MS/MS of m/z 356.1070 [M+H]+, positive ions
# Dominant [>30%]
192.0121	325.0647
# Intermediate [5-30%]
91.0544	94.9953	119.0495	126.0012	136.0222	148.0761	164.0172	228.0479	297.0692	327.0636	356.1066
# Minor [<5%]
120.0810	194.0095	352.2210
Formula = C18H17N3O3S
Diagnostic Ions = 91.0544 = benzyl/tropylium
Groups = amide; benzene ring; furan; thiazole
Smiles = CNC(=O)c1cccc(CNC(=O)c2coc(-c3csc(C)n3)c2)c1
Name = 5-(2-methyl-1,3-thiazol-4-yl)-N-{[3-(methylcarbamoyl)phenyl]methyl}furan-3-carboxamide
Instrument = Bruker timsTOF Pro 2
Collision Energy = 20/40/60 eV combined
Ccs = 178.2
